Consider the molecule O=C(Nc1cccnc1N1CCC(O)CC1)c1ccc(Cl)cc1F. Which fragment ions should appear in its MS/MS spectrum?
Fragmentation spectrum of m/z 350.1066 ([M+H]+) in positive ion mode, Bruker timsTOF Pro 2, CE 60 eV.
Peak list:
[
78.034: 5% [C5H4N+]
81.045: 8%
93.045: 61% [C5H5N2+]
95.060: 9% [C5H7N2+]
109.064: 4%
120.056: 10% [C6H6N3+]
122.072: 100% [C6H8N3+]
128.991: 4% [C6H3ClF+]
131.061: 7% [C8H7N2+]
133.064: 8%
134.071: 5% [C7H8N3+]
146.072: 4%
148.087: 15% [C8H10N3+]
156.986: 7% [C7H3ClFO+]
]
CCS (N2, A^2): 183.0
